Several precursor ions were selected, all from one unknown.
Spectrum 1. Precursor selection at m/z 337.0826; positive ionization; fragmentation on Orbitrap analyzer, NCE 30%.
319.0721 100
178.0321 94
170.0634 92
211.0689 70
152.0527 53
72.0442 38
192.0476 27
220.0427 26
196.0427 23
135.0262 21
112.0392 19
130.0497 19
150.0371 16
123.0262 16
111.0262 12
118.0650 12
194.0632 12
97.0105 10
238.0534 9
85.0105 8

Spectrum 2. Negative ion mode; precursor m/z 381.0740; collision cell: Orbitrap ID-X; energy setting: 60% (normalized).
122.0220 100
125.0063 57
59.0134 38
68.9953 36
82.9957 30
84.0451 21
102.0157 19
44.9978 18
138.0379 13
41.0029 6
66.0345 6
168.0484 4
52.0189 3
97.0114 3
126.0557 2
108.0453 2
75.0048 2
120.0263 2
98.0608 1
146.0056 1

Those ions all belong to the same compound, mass 336.0753 from 337.0826 as [M+H]+; 336.0758 from 381.0740 as [M+HCOO]-.
Candidate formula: C13H15F3N2O3S. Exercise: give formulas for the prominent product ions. from the [M+HCOO]- precursor, 125.0063 C6H5OS-; 122.0220 C4H3F3N-; 84.0451 C4H6NO-; 82.9957 C4H3S-; 68.9953 CF3-. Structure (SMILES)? O=C(CC(=O)N1CCOC(c2cccs2)C1)NCC(F)(F)F.
